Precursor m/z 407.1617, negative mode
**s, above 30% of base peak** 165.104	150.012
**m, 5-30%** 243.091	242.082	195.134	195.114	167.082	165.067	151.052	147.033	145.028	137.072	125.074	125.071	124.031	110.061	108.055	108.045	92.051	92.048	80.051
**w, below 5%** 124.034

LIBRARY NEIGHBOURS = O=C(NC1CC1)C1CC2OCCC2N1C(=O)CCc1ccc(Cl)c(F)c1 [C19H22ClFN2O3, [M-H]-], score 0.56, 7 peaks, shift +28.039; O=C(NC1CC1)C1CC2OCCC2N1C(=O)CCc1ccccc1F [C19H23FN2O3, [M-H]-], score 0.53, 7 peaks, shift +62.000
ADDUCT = [M+HCOO]-
FORMULA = C19H23FN2O4
PRECURSOR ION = C20H24FN2O6-
SMILES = COc1ccc(CC(=O)N2C(C(=O)NC3CC3)CC3OCCC32)c(F)c1
INSTRUMENT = Bruker timsTOF Pro 2
COLLISION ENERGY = 60 eV
CCS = 194.9
